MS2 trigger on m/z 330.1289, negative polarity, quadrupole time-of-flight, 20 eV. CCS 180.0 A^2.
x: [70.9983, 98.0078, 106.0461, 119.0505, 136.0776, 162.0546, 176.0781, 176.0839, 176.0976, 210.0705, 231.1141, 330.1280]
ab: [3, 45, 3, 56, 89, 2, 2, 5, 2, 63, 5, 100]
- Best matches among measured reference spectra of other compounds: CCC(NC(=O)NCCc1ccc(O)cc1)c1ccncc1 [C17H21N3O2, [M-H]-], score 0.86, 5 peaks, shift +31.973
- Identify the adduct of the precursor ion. [M-H]-
- Chemical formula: C17H21N3O2S
- What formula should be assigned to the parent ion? C17H20N3O2S-
- Note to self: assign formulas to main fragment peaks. 231.1141 C13H15N2O2-; 210.0705 C9H12N3OS-; 136.0776 C8H10NO-; 119.0505 C8H7O-; 98.0078 C4H4NS-
- What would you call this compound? 3-[cyclopropyl(4-methyl-1,3-thiazol-2-yl)methyl]-1-[2-(4-hydroxyphenyl)ethyl]urea
- Predicted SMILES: Cc1csc(C(NC(=O)NCCc2ccc(O)cc2)C2CC2)n1
